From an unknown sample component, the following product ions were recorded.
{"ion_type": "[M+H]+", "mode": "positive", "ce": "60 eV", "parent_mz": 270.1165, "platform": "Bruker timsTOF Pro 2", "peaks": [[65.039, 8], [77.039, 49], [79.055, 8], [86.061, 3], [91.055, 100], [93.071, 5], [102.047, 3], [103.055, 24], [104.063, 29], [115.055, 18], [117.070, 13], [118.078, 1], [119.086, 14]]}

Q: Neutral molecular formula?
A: C13H19NO3S
Q: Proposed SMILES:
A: Cc1cc(C)c(S(=O)(=O)N2CCOCC2)c(C)c1
